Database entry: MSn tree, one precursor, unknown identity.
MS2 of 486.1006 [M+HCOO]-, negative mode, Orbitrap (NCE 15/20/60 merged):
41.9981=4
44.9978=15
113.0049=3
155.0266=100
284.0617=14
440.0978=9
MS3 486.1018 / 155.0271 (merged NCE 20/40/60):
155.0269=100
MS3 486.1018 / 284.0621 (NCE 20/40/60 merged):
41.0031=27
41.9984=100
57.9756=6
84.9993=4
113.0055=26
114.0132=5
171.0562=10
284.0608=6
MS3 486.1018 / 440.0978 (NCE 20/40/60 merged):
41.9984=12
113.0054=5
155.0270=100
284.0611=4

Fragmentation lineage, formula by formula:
C22H21ClN5O4S-, minus C14H13N5O3S gives C8H8ClO-
C22H21ClN5O4S-, minus CH2O2 gives C21H19ClN5O2S-
Question: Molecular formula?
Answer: C21H20ClN5O2S
Question: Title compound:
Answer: 2-(2-chloro-4,6-dimethylphenoxy)-N-[4-(3-methyl[1,2,4]triazolo[3,4-b][1,3,4]thiadiazol-6-yl)benzyl]acetamide
Question: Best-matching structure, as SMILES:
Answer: n1c(-c2ccc(CNC(=O)COc3c(C)cc(C)cc3Cl)cc2)sc2nnc(C)n12
